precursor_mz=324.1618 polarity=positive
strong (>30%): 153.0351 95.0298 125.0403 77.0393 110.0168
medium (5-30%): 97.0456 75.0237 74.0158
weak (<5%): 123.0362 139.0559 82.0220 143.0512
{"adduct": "[M+H]+", "candidate_formulas": "C17H25NO3S (-3.1 ppm), C17H22FNO4 (+3.8 ppm), C14H27Cl2N3O (+4.3 ppm), C17H23ClFN3 (-6.0 ppm), C10H19F2N7O3 (+8.6 ppm); 29 CHNOPSFCl formulas within 10 ppm", "formula": "C17H22FNO4", "fragments": "153.0351 C8H6FO2+, 125.0403 C7H6FO+, 110.0168 C6H3FO+, 97.0456 C6H6F+, 95.0298 C6H4F+, 82.0220 C5H3F+", "smiles": "COc1ccc(C(=O)N2CC(C)OC3(CCOCC3)C2)cc1F", "instrument": "Bruker timsTOF Pro 2", "collision_energy": "60 eV", "ccs": "177.4"}
